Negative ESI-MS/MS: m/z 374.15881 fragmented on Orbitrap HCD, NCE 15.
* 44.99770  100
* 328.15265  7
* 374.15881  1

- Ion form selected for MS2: [M+HCOO]-
- Which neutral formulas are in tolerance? C15H19N7O2 (+1.8 ppm), C13H24N5O3P (-3.2 ppm), C14H24ClN5O2 (-3.8 ppm); 19 CHNOPSFCl formulas within 5 ppm
- So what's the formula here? C15H19N7O2
- What's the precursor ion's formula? C16H20N7O4-
- For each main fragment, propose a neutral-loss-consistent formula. 328.15265 C15H18N7O2-
- Which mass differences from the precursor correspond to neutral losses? CH2O2 (formic acid from the adduct) to 328.15265
- how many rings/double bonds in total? 10
- Can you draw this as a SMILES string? O=C1CN(C(=O)C2CCN(c3ccc4nncn4n3)CC2)CCN1
